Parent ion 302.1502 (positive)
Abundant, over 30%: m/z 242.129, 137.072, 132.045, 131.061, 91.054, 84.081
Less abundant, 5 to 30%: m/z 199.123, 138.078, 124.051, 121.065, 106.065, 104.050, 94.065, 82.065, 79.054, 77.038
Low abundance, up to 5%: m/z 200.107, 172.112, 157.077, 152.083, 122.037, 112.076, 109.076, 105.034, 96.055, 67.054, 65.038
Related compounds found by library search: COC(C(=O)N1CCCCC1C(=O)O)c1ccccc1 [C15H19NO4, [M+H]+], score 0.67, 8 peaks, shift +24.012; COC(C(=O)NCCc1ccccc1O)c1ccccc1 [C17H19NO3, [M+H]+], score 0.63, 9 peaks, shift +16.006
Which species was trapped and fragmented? [M+H]+
Provide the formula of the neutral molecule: C16H19N3O3
Which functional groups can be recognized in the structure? amide; methoxy; benzene ring; piperidine
Structure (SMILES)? C1CCCC(c2ncon2)N1C(=O)C(OC)c1ccccc1
Proposed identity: 2-methoxy-1-[2-(1,2,4-oxadiazol-3-yl)piperidin-1-yl]-2-phenylethan-1-one
MS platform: Bruker timsTOF Pro 2
Which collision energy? 40 eV
Collision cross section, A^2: 163.9
